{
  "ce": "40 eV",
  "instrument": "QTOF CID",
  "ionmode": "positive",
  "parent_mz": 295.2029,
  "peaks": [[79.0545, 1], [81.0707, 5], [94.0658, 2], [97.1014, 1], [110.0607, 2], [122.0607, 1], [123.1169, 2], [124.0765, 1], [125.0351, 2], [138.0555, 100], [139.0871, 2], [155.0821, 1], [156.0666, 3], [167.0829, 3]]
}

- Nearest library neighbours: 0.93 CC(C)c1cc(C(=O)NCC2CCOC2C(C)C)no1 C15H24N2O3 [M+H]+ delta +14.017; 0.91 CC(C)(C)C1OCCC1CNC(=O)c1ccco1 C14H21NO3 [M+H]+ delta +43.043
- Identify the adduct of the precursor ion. [M+H]+
- Which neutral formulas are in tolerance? C15H31ClO3 (-1.9 ppm), C16H26N2O3 (+4.4 ppm), C16H26F4 (-4.9 ppm), C10H27N6O2P (+7.9 ppm); 14 CHNOPSFCl formulas within 10 ppm
- What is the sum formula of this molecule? C16H26N2O3
- Any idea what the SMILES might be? CC(C)c1cc(C(=O)NCC2CCOC2C(C)(C)C)no1
